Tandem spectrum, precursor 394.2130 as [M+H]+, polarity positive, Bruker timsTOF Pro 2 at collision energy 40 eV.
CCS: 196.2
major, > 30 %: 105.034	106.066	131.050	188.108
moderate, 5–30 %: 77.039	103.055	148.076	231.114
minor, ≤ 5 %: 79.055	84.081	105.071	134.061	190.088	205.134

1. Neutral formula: C23H27N3O3
2. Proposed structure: CC(=O)NC(CC(=O)NC1CCN(C(=O)c2ccccc2)CC1)c1ccccc1
